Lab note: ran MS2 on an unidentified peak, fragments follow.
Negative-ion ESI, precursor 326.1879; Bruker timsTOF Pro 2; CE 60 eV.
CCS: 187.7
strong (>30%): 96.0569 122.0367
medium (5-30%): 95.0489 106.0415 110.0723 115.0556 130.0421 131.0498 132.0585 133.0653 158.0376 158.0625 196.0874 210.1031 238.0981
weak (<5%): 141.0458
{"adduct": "[M-H]-", "neutral_mass": "327.1947", "precursor_ion": "C19H24N3O2-", "fragments": "210.1031 C13H12N3-, 133.0653 C9H9O-, 131.0498 C9H7O-, 130.0421 C7H4N3-, 122.0367 C5H4N3O-, 115.0556 C9H7-, 96.0569 C4H6N3-, 95.0489 C6H7O-", "formula": "C19H25N3O2", "rdbe": "9", "groups": "amide, methoxy, benzene ring, pyrazole", "smiles": "COc1ccccc1C1CC1C(=O)Nc1cc(C)nn1C(C)(C)C"}
